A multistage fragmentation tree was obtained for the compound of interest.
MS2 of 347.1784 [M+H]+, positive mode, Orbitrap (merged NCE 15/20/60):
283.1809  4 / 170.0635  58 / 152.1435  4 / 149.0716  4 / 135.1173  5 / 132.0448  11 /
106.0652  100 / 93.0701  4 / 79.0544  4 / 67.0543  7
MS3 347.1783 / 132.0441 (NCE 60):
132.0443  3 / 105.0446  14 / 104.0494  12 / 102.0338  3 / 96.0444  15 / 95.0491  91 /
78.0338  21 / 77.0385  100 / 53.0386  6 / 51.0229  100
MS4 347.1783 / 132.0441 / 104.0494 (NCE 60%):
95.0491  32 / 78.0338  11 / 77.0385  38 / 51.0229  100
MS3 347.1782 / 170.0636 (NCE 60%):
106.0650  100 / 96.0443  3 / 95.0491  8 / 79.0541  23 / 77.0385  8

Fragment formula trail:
C19H27N2O2S+, minus C11H21NOS gives C8H6NO+, minus CO gives C7H6N+
C19H27N2O2S+, minus C11H15NO gives C8H12NOS+
FORMULA: C19H26N2O2S
SMILES: C[S+]([O-])Cc1ccccc1NC(=O)NC1CC2CC1C1CCCC21
